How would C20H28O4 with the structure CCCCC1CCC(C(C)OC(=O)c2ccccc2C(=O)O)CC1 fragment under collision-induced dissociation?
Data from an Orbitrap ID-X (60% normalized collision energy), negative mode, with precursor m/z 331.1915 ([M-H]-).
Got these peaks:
strong (>30%): 121.029 [C7H5O2-] 181.159 [C12H21O-]
medium (5-30%): 75.023 [C6H3-] 93.034 [C6H5O-] 119.049 [C8H7O-] 147.008 [C8H3O3-] 167.143 [C11H19O-] 179.143 [C12H19O-]
